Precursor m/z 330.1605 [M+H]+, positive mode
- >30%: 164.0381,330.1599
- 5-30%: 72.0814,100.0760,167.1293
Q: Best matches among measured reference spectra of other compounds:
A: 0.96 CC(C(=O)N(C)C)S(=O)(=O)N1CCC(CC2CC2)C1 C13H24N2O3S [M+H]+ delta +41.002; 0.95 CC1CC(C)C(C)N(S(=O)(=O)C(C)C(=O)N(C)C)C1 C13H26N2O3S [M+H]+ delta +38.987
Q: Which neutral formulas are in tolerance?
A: C21H19N3O (+1.2 ppm), C12H28ClN3O3S (-2.3 ppm), C13H23N5O3S (+3.2 ppm), C8H24ClN9OS (+5.8 ppm); 41 CHNOPSFCl formulas within 10 ppm
Q: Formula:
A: C13H23N5O3S
Q: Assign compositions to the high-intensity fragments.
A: 167.1293 C8H15N4+; 164.0381 C5H10NO3S+; 100.0760 C5H10NO+; 72.0814 C4H10N+
Q: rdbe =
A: 5
Q: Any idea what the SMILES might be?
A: CC(C(=O)N(C)C)S(=O)(=O)N1CCCC(Cn2cncn2)C1
Q: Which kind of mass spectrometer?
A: Bruker timsTOF Pro 2
Q: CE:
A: 20 eV
